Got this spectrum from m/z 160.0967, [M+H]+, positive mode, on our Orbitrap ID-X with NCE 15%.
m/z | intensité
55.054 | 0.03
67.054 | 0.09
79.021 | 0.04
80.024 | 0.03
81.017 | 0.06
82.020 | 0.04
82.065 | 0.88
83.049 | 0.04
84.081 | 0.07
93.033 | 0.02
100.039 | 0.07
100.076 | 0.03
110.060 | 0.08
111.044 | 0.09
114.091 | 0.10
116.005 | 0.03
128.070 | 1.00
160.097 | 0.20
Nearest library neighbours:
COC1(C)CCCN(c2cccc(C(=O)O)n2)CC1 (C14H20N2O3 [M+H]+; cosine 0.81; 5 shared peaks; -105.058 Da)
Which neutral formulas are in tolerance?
C7H13NO3 (-0.8 ppm)
What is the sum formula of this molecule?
C7H13NO3
Assigned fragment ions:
128.070 C6H10NO2+, 114.091 C6H12NO+, 111.044 C6H7O2+, 110.060 C6H8NO+, 100.039 C4H6NO2+, 84.081 C5H10N+, 82.065 C5H8N+, 67.054 C5H7+
Which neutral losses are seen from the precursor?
CH4O (methanol) to 128.070, CH2O2 (formic acid (or H2O + CO)) to 114.091
Which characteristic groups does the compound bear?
carboxylic acid, methoxy, primary amine
Enter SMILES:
COC1(C(N)C(=O)O)CCC1
